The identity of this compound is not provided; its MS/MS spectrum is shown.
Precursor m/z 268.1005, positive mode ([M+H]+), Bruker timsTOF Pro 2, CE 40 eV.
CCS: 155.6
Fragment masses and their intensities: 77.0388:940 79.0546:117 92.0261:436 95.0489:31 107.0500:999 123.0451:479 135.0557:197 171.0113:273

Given [M+H]+, one obtains M = 268.1005 - 1.0073 = 267.0932 Da.
17 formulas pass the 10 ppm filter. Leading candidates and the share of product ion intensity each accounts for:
C11H11F2N5O +0.2 ppm, 86%
C13H17NO3S +1.2 ppm, 94%
C13H15ClFN3 -2.4 ppm, 86%
C8H12F3N5O2 -4.1 ppm, 86%
C7H18N5O2PS +5.0 ppm, 94%
Result: C13H17NO3S (+1.2 ppm, RDBE 6). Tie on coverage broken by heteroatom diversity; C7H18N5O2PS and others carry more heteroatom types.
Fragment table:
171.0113 C7H7O3S+, loss of C6H11N
107.0500 C7H7O+, loss of C6H11NO2S
95.0489 C6H7O+, loss of C7H11NO2S
92.0261 C6H4O+, loss of C7H14NO2S
79.0546 C6H7+, loss of C7H11NO3S
77.0388 C6H5+, loss of C7H13NO3S; phenyl
Annotated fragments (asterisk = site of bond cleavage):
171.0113 *S(=O)(=O)c1ccc(OC)cc1
107.0500 *c1ccc(OC)cc1
95.0489 *Oc1ccc(*)cc1
92.0261 *Oc1ccc(*)cc1
Final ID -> CC1=CCN(S(=O)(=O)c2ccc(OC)cc2)CC1 | C13H17NO3S
